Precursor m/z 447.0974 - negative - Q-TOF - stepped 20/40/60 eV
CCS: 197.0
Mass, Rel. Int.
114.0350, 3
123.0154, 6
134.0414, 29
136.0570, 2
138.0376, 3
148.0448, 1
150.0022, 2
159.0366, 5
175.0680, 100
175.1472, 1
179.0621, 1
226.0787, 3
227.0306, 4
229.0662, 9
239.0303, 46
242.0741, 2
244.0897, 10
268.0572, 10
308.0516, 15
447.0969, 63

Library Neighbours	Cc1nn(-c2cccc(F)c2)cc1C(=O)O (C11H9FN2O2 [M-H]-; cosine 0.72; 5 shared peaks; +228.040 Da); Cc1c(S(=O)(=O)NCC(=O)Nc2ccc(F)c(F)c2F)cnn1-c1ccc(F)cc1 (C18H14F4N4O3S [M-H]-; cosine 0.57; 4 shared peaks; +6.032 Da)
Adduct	[M-H]-
Candidate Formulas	C15H24F3N2O6PS (+0.4 ppm), C20H21FN4O3S2 (+1.7 ppm), C23H12F4N6 (-2.9 ppm), C18H25Cl2F3O5 (+3.5 ppm), C17H17ClN8O5 (+8.1 ppm); 335 CHNOPSFCl formulas within 10 ppm
Formula	C20H21FN4O3S2
Precursor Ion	C20H20FN4O3S2-
Fragments	308.0516 C13H11FN3O3S-; 175.0680 C10H8FN2-; 159.0366 C9H4FN2-; 138.0376 C7H8NS-; 114.0350 C8H4N-
Smiles	CSc1ccccc1NC(=O)CN(C)S(=O)(=O)c1cnn(-c2ccc(F)cc2)c1C
